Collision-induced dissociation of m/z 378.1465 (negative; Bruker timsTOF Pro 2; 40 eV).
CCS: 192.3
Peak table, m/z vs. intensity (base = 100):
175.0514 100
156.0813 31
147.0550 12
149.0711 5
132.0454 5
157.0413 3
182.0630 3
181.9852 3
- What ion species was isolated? [M+HCOO]-
- Which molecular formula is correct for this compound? C20H19N3O2
- Connectivity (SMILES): NC(=O)c1cccc(CNC(=O)NCc2ccc3ccccc3c2)c1
